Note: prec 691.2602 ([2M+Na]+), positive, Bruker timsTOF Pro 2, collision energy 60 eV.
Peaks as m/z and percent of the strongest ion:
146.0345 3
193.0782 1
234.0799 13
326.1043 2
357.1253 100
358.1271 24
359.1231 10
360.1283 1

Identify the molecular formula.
C17H22N2O3S
So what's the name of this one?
N-[(4-tert-butyl-1,3-thiazol-2-yl)methyl]-2-(2-methoxyphenoxy)acetamide
SMILES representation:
COc1ccccc1OCC(=O)NCc1nc(C(C)(C)C)cs1
